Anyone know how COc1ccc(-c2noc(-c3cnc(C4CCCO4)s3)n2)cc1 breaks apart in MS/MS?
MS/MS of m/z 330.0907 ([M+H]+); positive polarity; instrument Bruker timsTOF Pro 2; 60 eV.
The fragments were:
-----
1) m/z 77.039 | h 11.4 | label C6H5+
2) m/z 80.050 | h 10.7
3) m/z 96.004 | h 15.5 | label C5H4S+
4) m/z 97.011 | h 10.5
5) m/z 98.008 | h 8.7 | label C4H4NS+
6) m/z 109.012 | h 8.4 | label C6H5S+
7) m/z 110.008 | h 20.3 | label C5H4NS+
8) m/z 124.022 | h 21.1 | label C6H6NS+
9) m/z 136.023 | h 100.0 | label C7H6NS+
10) m/z 147.056 | h 64.6 | label C8H7N2O+
11) m/z 163.033 | h 13.6
-----
